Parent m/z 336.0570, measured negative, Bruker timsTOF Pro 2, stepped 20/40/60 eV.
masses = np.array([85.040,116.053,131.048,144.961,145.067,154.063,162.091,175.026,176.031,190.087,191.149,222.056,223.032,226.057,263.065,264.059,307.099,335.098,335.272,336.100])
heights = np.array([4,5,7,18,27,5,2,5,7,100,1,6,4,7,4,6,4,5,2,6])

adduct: [M-H]-
neutral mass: 337.0636
formula: C17H17Cl2NO2
rdbe: 9
groups: amide, alcohol, benzene ring, aryl chloride
smiles: O=C(NCC(O)CCc1ccccc1)c1c(Cl)cccc1Cl
